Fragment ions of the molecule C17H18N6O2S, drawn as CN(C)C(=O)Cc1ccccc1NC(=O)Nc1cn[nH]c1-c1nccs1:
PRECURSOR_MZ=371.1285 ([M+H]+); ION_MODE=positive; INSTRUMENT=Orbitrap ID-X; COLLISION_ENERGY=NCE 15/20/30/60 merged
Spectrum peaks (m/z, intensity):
46.0651 (50, C2H8N+), 106.0650 (27, C7H8N+), 132.0443 (20, C8H6NO+), 137.0166 (28), 167.0386 (28, C6H7N4S+), 179.1180 (100, C10H15N2O+), 193.0178 (73, C7H5N4OS+), 205.0972 (16, C11H13N2O2+)
